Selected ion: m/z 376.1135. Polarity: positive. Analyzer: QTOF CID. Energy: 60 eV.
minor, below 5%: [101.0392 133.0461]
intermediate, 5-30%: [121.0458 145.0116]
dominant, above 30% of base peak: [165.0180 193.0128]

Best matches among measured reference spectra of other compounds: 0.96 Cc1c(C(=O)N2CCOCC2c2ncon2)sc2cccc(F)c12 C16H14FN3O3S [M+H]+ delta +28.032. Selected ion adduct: [M+H]+. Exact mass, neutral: 375.1053. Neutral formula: C18H18FN3O3S. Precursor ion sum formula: C18H19FN3O3S+. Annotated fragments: 193.0128 C10H6FOS+; 165.0180 C9H6FS+. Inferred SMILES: COC1CC(c2nnc(C)o2)N(C(=O)c2sc3ccc(F)cc3c2C)C1.
